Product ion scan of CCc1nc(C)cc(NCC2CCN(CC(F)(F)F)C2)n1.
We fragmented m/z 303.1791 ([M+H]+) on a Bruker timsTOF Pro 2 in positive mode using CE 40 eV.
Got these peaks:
108.0692 (3, C6H8N2+), 110.0221 (12, C3H3F3N+), 112.0378 (7, C3H5F3N+), 122.0851 (3, C7H10N2+), 123.0924 (100, C7H11N2+), 124.0380 (3, C4H5F3N+), 137.0953 (3, C7H11N3+), 138.0533 (15, C5H7F3N+), 138.1036 (28, C7H12N3+), 150.1033 (30, C8H12N3+), 152.0689 (5, C6H9F3N+), 164.0688 (26, C7H9F3N+), 166.0847 (72, C7H11F3N+), 178.1345 (17, C10H16N3+), 303.1794 (66, C14H22F3N4+)
